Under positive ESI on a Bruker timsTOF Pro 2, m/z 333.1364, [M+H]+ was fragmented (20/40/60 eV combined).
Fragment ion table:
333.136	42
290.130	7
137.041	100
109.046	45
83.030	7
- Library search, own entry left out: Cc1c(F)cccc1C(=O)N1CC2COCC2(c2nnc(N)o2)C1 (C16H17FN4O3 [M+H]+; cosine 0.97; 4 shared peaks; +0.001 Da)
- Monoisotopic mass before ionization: 332.1285
- Candidate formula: C16H17FN4O3
- Are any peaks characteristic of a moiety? 109.046 = fluorobenzyl
- Identified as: 5-[(3aS,6aS)-5-(3-fluoro-4-methylbenzoyl)-hexahydro-1H-furo[3,4-c]pyrrol-3a-yl]-1,3,4-oxadiazol-2-amine
- Connectivity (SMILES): Cc1ccc(C(=O)N2CC3COCC3(c3nnc(N)o3)C2)cc1F
